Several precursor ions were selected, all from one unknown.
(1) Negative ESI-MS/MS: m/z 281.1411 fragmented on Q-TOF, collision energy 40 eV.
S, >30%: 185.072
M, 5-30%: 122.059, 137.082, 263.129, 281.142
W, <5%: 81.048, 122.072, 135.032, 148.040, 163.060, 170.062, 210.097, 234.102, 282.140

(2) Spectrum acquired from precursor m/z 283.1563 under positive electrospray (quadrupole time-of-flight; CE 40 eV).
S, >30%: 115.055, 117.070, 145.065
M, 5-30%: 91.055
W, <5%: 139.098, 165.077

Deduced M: 282.1484 from 281.1411 as [M-H]-, 282.1490 from 283.1563 as [M+H]+.
Question: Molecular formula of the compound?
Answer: C16H18N4O
Question: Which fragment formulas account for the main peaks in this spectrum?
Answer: from the [M+H]+ precursor, 145.065 C10H9O+; 117.070 C9H9+; 115.055 C9H7+; 91.055 C7H7+
Question: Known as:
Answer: N-(5-cyclopropyl-4-methyl-4H-1,2,4-triazol-3-yl)-2,3-dihydro-1H-indene-4-carboxamide
Question: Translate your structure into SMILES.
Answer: Cn1c(NC(=O)c2cccc3c2CCC3)nnc1C1CC1
